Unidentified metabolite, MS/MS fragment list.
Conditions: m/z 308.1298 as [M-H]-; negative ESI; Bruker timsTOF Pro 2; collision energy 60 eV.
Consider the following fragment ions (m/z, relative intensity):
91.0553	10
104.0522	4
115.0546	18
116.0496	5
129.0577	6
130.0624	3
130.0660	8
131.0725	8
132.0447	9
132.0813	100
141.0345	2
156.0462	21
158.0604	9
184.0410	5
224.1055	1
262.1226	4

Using [M-H]-, the arithmetic 308.1298 + 1.0073 gives 309.1371 Da for M.
32 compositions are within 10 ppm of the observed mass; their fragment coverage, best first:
C12H16FN7O2 +6.9 ppm, 100%
C16H20FNO4 -1.8 ppm, 99%
C19H19NO3 +1.9 ppm, 98%
Rather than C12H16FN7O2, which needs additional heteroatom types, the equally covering C19H19NO3 is selected (+1.9 ppm, RDBE 11).
Fragment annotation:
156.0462 C10H6NO-, loss of C9H12O2
132.0813 C9H10N-, loss of C10H8O3
132.0447 C8H6NO-, loss of C11H12O2
115.0546 C9H7-, loss of C10H11NO3
91.0553 C7H7-, loss of C12H11NO3
Interpreted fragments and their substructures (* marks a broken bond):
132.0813 *Nc1ccc(C2CC2*)cc1
132.0447 *Cc1ccccc1C(=O)N*
115.0546 *c1ccc(C2CC2*)cc1
91.0553 *Cc1ccccc1*
The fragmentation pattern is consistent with c1cc(NC(=O)c2ccccc2CC)ccc1C1CC1C(=O)O, formula C19H19NO3.
